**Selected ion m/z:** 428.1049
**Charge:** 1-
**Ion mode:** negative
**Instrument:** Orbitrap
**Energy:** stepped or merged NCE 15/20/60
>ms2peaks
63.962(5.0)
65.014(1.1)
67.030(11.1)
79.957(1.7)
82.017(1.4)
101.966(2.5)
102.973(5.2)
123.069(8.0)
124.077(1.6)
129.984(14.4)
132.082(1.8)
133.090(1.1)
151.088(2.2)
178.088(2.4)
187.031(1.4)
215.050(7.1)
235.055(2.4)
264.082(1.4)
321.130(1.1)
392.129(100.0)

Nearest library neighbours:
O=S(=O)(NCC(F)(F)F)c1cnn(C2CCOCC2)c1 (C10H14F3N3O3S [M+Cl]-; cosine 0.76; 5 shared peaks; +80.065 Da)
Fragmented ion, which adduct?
[M+Cl]-
Mass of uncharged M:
393.1358
Molecular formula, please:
C18H23N3O5S
Tentative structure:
n1cc(S(=O)(=O)N(C)c2cccc(CCC(=O)O)c2)cn1C1CCOCC1
